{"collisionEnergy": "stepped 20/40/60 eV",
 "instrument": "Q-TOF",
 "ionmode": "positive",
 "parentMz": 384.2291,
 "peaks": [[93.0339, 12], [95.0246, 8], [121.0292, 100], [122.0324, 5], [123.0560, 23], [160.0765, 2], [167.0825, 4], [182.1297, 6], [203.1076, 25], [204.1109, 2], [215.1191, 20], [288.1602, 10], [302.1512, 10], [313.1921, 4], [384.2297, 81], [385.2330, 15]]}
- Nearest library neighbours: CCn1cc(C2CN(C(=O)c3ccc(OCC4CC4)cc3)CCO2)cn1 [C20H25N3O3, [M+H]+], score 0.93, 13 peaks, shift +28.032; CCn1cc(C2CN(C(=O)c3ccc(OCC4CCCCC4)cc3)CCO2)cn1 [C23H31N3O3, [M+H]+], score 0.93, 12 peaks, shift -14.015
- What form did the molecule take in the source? [M+H]+
- Formulas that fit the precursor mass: C22H29N3O3 (+2.4 ppm), C19H33ClF3NO (+4.0 ppm), C19H31ClFN5 (-8.8 ppm), C14H30FN5O6 (+9.9 ppm); 48 CHNOPSFCl formulas within 10 ppm
- Elemental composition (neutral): C22H29N3O3
- Precursor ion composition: C22H30N3O3+
- Which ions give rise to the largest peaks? 203.1076 C13H15O2+; 123.0560 C6H7N2O+; 121.0292 C7H5O2+
- What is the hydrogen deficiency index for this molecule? 10
- Tentative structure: CCn1cc(C2CN(C(=O)c3ccc(OC4CCCCC4)cc3)CCO2)cn1
